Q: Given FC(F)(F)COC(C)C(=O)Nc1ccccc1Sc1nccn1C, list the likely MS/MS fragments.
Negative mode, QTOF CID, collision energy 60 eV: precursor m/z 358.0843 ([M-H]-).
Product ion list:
abundant, above 30% of base peak	68.9957, 113.0182, 134.0070, 148.0103, 189.0368, 204.0603
less abundant, 5-30%	79.0000, 99.0046, 149.0189, 150.0014, 243.0481, 258.0728
